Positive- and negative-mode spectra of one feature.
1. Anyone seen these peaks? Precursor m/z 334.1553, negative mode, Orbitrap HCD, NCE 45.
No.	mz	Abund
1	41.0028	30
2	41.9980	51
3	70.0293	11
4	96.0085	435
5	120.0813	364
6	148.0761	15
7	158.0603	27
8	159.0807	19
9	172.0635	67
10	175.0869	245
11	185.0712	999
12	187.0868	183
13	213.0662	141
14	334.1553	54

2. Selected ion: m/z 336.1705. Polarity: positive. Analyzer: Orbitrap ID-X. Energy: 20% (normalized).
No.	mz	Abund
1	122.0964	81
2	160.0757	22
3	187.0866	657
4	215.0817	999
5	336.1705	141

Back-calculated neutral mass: 335.1626 from 334.1553 as [M-H]-; 335.1632 from 336.1705 as [M+H]+.
Question: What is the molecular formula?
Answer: C20H21N3O2
Question: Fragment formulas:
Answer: from the [M+H]+ precursor, 215.0817 C12H11N2O2+, 187.0866 C11H11N2O+, 122.0964 C8H12N+
Question: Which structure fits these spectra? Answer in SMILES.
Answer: Cc1ccc(-c2cc(=O)n(CC(=O)Nc3ccc(C)c(C)c3)[nH]2)cc1
Question: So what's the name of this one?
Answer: N-(3,4-DIMETHYLPHENYL)-2-[3-(4-METHYLPHENYL)-5-OXO-2,5-DIHYDRO-1H-PYRAZOL-1-YL]ACETAMIDE
